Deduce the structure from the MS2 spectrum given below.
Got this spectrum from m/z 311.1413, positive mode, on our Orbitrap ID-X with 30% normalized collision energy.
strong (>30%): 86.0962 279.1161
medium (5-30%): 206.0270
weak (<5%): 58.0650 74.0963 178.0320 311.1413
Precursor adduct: [M+H]+. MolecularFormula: C15H22N2O3S. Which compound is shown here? methyl 2-{[(diethylamino)acetyl]amino}-5,6-dihydro-4H-cyclopenta[b]thiophene-3-carboxylate. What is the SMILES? COC(=O)c1c(NC(=O)CN(CC)CC)sc2c1CCC2.
